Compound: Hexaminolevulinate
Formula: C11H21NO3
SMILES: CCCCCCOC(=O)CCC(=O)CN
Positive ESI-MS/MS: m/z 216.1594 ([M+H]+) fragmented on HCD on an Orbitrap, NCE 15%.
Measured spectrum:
m/e | 86.0596 | 114.0546 | 115.0386 | 132.0652 | 216.1596
Relative intensity | 0.223 | 1.000 | 0.024 | 0.092 | 0.152
